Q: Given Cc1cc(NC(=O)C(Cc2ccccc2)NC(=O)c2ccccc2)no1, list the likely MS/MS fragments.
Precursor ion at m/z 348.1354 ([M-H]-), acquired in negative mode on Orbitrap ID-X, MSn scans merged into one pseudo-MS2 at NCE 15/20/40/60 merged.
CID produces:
+, up to 5% at m/z 41.998 82.017 82.029 263.118.
++, 5 to 30% at m/z 41.014 115.042 131.037 159.056 215.069 348.133.
+++, over 30% at m/z 96.020 97.040 158.048 250.086 306.123.
